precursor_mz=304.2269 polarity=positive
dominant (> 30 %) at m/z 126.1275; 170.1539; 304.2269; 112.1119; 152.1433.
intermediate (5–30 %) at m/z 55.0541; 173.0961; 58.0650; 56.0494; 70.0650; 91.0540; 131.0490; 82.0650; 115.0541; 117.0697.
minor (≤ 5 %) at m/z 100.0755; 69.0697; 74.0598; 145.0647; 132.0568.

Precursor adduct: [M+H]+. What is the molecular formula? C19H29NO2. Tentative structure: C=CCc1ccccc1OCC(O)CN1C(C)CCCC1C. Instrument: Orbitrap ID-X, MSn scans merged into one pseudo-MS2. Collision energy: merged NCE 20/40/45/60.
